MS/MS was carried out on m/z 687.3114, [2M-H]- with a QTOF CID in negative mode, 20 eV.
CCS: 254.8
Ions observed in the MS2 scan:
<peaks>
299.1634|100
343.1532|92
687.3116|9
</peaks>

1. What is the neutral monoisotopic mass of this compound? 344.1597
2. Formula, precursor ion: C32H39N12O6-
3. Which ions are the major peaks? 343.1532 C16H19N6O3-; 299.1634 C15H19N6O-
4. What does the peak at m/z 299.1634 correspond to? C15H19N6O-
5. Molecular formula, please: C16H20N6O3
6. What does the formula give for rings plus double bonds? 10
7. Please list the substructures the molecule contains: carboxylic acid; amide; piperidine; pyrazole
8. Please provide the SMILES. n1(C2CCCN(C(=O)C3CC3c3cnn(C)c3)C2)cc(C(=O)O)nn1
